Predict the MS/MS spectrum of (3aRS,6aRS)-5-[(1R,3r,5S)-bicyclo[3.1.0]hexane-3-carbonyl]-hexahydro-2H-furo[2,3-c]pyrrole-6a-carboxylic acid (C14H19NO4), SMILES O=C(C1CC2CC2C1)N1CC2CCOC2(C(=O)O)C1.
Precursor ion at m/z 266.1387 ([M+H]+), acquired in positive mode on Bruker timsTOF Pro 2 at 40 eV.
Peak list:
strong (> 30 %) at m/z 112.076,81.071,79.055.
medium (5–30 %) at m/z 158.082,83.050,77.040.
weak (≤ 5 %) at m/z 156.065,111.045,84.045,68.050.
